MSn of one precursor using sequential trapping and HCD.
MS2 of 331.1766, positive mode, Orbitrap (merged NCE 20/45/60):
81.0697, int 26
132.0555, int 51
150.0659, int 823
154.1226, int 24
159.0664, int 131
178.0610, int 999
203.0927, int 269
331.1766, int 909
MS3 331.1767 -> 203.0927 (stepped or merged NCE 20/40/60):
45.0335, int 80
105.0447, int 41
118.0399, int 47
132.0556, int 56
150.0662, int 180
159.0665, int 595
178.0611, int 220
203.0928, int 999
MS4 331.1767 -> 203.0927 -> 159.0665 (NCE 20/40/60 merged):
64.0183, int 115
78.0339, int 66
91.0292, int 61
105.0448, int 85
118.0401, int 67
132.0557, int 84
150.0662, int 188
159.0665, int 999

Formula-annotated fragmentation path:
C17H23N4O3+ -(C7H12O2)-> C10H11N4O+ -(C2H4O)-> C8H7N4+
Adduct	[M+H]+
Formula	C17H22N4O3
Smiles	Cn1cnc2c(C(=O)N3CCOCC4(CCOCC4)C3)ccnc21
